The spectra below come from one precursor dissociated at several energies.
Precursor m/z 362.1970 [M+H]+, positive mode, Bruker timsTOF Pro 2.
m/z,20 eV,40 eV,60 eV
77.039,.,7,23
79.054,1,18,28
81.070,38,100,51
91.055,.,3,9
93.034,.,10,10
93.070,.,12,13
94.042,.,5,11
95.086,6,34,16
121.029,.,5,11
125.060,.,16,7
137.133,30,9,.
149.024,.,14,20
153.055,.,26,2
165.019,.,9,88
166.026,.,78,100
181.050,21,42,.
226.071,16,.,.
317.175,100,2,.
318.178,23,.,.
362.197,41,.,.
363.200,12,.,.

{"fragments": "317.175 C19H25O4+, 226.071 C10H12NO5+, 181.050 C9H9O4+, 165.019 C8H5O4+, 153.055 C8H9O3+, 149.024 C8H5O3+, 137.133 C10H17+, 125.060 C7H9O2+", "formula": "C20H27NO5", "smiles": "COc1cc(C(=O)OC2CC3CC(C2C)C3(C)C)ccc1OCC(N)=O"}
